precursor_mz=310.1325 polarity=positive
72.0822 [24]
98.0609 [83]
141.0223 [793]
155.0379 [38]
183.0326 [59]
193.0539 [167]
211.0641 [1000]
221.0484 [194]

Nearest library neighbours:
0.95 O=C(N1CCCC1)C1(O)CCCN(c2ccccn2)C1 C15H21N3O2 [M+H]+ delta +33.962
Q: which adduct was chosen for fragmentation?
[M+H]+
What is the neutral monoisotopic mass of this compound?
309.1244
What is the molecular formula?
C15H20ClN3O2
Major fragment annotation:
221.0484 C11H10ClN2O+, 211.0641 C10H12ClN2O+, 193.0539 C10H10ClN2+, 183.0326 C8H8ClN2O+, 155.0379 C7H8ClN2+, 141.0223 C6H6ClN2+, 98.0609 C5H8NO+
Structure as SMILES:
O=C(N1CCCC1)C1(O)CCCN(c2ccc(Cl)cn2)C1
Instrument:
Bruker timsTOF Pro 2
Energy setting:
40 eV
CCS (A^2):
169.0
